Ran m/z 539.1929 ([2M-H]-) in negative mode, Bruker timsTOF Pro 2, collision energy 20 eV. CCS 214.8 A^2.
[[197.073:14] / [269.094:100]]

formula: C15H14N2O3
smiles: c1(C=Cc2ccncn2)cccc(OC(C)C(=O)O)c1
